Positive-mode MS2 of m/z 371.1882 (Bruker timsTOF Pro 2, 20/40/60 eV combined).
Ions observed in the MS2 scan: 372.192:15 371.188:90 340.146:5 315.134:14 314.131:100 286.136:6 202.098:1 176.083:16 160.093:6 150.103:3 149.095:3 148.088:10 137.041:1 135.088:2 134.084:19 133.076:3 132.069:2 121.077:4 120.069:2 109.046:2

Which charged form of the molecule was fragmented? [M+H]+
Proposed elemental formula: C20H23FN4O2
For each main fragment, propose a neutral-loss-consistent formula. 340.146 C19H19FN3O2+, 314.131 C17H17FN3O2+, 286.136 C16H17FN3O+, 134.084 C8H10N2+
Annotated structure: CN1CCN(c2cc(CNC(=O)C3Cc4cc(F)ccc4O3)ccn2)CC1
So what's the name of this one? 5-fluoro-N-{[2-(4-methylpiperazin-1-yl)pyridin-4-yl]methyl}-2,3-dihydro-1-benzofuran-2-carboxamide
